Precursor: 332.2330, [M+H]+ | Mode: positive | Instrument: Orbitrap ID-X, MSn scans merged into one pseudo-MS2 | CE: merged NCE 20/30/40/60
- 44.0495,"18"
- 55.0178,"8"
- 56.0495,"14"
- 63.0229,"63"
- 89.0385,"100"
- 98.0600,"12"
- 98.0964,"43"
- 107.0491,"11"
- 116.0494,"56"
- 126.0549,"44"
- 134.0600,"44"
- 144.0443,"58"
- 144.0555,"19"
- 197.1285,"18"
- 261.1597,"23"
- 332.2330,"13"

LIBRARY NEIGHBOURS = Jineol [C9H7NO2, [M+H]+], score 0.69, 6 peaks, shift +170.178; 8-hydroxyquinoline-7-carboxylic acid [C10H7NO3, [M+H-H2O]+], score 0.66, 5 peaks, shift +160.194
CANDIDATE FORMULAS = C9H27F2N9O2 (+0.4 ppm), C19H29N3O2 (-0.8 ppm), C14H29F4N3O (+3.2 ppm), C16H30FN3O3 (-4.2 ppm); 7 CHNOPSFCl formulas within 5 ppm
FORMULA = C19H29N3O2
PRECURSOR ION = C19H30N3O2+
FRAGMENTS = 144.0443 C9H6NO+, 134.0600 C8H8NO+, 116.0494 C8H6N+
SMILES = CC(C)c1ccc(NC(=O)CCC(=O)NCCN2CCCC2)cc1
